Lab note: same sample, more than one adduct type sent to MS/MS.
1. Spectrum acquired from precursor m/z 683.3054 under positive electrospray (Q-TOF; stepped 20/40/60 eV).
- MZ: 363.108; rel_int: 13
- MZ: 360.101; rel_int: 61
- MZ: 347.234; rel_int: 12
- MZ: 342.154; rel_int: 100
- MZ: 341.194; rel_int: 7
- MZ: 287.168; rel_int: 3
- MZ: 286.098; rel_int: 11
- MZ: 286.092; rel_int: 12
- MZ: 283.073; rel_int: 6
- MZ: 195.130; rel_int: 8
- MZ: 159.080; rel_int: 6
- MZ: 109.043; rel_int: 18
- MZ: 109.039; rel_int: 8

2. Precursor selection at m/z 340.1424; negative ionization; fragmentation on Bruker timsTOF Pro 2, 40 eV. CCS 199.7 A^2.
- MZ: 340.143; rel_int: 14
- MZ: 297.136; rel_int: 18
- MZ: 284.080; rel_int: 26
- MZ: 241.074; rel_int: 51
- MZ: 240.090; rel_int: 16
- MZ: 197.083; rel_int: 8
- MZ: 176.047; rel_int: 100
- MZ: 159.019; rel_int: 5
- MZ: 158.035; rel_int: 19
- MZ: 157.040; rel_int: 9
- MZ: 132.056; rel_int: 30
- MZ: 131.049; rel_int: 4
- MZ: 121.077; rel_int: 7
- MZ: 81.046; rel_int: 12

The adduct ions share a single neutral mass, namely 341.1491 from 683.3054 as [2M+H]+, 341.1497 from 340.1424 as [M-H]-.
formula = C17H19N5O3
fragments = from the [2M+H]+ precursor, 342.154 C17H20N5O3+, 286.092 C13H12N5O3+, 109.039 C5H5N2O+
smiles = Cc1cc(C(=O)Nc2ccc(-c3noc(=O)[nH]3)cc2)nn1C(C)(C)C
